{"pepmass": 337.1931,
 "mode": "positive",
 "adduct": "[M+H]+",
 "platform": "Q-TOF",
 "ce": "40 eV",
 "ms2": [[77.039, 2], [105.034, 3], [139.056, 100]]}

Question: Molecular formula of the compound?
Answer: C18H25FN2O3
Question: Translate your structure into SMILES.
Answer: COc1ccc(CN2CCC(C(O)C(=O)NC3CC3)CC2)cc1F
